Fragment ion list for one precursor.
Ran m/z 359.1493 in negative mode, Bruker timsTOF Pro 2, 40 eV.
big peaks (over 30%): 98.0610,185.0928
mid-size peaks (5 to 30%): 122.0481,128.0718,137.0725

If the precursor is [M+Cl]-, then M = 359.1493 - 34.9694 = 324.1799 Da.
formula_candidates=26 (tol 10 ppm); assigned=C15H24N4O4; error=+0.4 ppm; rdbe=6
Assign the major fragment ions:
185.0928 C8H13N2O3-, loss of C7H11ClN2O
137.0725 C7H9N2O-, loss of C8H15ClN2O3
128.0718 C6H10NO2-, loss of C9H14ClN3O2
98.0610 C5H8NO-, loss of C10H16ClN3O3
Conclusion: 1-{[(3S,5R)-3-(hydroxymethyl)-5-methylmorpholin-3-yl]methyl}-3-(6-methoxy-2-methylpyridin-3-yl)urea, C15H24N4O4, COc1ccc(NC(=O)NCC2(CO)COCC(C)N2)c(C)n1.
